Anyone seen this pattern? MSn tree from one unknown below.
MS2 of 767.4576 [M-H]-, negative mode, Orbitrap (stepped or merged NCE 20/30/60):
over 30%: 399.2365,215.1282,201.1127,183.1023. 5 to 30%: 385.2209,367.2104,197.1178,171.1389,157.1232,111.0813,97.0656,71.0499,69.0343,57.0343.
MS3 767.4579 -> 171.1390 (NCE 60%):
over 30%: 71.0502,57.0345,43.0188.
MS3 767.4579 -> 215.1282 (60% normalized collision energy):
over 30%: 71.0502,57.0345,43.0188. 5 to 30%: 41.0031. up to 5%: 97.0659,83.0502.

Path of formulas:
C41H67O13- -(C31H48O11)-> C10H19O2-
C41H67O13- -(C30H48O9)-> C11H19O4-
FORMULA	C41H68O13
CLASS	Tetracarboxylic acids and derivatives
SMILES	CCC(O)CC1CCC(C(C)C(=O)OC(C)CC2CCC(C(C)C(=O)OC(C)CC3CCC(C(C)C(=O)OC(C)CC4CCC(C(C)C(=O)O)O4)O3)O2)O1
